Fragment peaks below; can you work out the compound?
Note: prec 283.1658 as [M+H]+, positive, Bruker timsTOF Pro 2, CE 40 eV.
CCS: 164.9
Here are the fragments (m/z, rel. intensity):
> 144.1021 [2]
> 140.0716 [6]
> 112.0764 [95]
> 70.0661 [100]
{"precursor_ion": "C14H23N2O4+", "fragments": "140.0716 C7H10NO2+; 112.0764 C6H10NO+; 70.0661 C4H8N+", "formula": "C14H22N2O4", "rdbe": "5", "groups": "carboxylic acid; amide; pyrrolidine", "smiles": "C1(C(=O)O)CCC(NC(=O)C2CCCN2C(C)=O)CC1"}
